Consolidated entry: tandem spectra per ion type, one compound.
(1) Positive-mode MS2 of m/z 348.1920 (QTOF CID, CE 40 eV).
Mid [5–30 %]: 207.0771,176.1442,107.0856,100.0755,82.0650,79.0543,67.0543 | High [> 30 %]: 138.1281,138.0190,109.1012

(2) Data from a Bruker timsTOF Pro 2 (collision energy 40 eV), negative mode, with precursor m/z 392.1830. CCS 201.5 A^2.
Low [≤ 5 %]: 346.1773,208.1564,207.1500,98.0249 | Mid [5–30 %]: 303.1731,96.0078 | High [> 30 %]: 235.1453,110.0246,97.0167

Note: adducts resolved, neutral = 347.1847 from 348.1920 as [M+H]+, 347.1848 from 392.1830 as [M+HCOO]-.
Formula: C18H25N3O4
Fragments: from the [M+HCOO]- precursor, 303.1731 C17H23N2O3-, 235.1453 C13H19N2O2-, 207.1500 C12H19N2O-, 110.0246 C5H4NO2-, 97.0167 C4H3NO2-
Smiles: NC(=O)c1ccc(C(=O)NCC2(O)CN(CC3CCC4CC4C3)C2)o1
